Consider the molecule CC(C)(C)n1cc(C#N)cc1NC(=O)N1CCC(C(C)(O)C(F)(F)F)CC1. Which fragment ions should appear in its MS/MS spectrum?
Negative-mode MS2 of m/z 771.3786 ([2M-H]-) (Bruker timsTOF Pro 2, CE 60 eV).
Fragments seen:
# high [30-100%]
315.1832 [C17H23N4O2-]
# mid [5-30%]
259.1201 [C13H15N4O2-], 132.0198 [C6H2N3O-]
Ion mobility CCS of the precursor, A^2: 268.8
